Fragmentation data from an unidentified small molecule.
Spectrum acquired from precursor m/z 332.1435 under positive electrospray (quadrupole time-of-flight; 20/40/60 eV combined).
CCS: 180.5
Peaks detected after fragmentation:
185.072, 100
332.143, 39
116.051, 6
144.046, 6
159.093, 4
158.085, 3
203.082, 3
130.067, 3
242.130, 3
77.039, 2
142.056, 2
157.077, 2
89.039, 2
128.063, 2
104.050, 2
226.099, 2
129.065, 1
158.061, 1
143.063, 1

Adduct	[M+H]+
Fragments	185.072 C11H9N2O+, 159.093 C10H11N2+, 158.085 C10H10N2+
Formula	C17H21N3O2S
Rdbe	9
Smiles	Cc1nn(-c2ccccc2)cc1C(=O)N1CC(C)S(=O)C(C)C1
